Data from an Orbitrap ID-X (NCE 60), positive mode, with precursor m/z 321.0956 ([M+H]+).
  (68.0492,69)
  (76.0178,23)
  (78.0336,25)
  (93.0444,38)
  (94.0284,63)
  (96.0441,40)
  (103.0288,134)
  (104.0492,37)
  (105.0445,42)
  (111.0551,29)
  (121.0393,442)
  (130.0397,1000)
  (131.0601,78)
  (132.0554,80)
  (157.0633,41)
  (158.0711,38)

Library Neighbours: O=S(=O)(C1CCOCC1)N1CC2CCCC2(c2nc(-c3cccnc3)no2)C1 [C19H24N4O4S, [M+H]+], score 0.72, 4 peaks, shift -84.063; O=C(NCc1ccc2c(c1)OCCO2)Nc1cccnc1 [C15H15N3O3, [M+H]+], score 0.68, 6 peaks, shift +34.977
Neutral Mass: 320.0885
Candidate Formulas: C15H11F3N4O (-0.5 ppm), C14H18F2O4S (-3.3 ppm), C9H21O10P (+3.4 ppm), C14H15F3O5 (+3.6 ppm), C12H12N6O5 (+4.4 ppm); 40 CHNOPSFCl formulas within 5 ppm
Formula: C15H11F3N4O
Smiles: N#Cc1ncccc1N1CC(Oc2ccnc(C(F)(F)F)c2)C1
Name: 3-(3-{[2-(trifluoromethyl)pyridin-4-yl]oxy}azetidin-1-yl)pyridine-2-carbonitrile
